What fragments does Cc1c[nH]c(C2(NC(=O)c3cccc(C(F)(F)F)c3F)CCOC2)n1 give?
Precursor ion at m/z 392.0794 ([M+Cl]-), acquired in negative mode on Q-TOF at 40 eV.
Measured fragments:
[
121.0728 <3%>
121.0762 <3%> = C7H9N2-
149.0719 <43%> = C8H9N2O-
150.0815 <6%>
156.0189 <7%>
163.0160 <19%> = C7H3F4-
186.0164 <11%>
226.0506 <10%>
226.0577 <4%>
288.0756 <29%> = C15H9F3N3-
290.0945 <7%>
318.0857 <100%> = C16H11F3N3O-
319.0975 <17%>
336.0963 <4%> = C16H13F3N3O2-
]
CCS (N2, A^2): 184.7
